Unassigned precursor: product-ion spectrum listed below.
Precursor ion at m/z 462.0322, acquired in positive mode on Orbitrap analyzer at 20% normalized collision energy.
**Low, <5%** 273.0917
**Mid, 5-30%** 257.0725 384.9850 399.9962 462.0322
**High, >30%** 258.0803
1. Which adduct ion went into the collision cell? [M+H]+
2. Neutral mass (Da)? 461.0248
3. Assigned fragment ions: 399.9962 C14H12FIN3O2+, 384.9850 C14H11FIN2O2+, 258.0803 C14H11FN2O2+
4. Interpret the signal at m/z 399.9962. C14H12FIN3O2+
5. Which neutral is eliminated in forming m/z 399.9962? C2H6O2
6. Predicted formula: C16H17FIN3O4
7. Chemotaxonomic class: Pyridines and derivatives / Pyridinecarboxylic acids and derivatives
8. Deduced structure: Cc1cc(C(=O)NOCCO)c(Nc2ccc(I)cc2F)n(C)c1=O
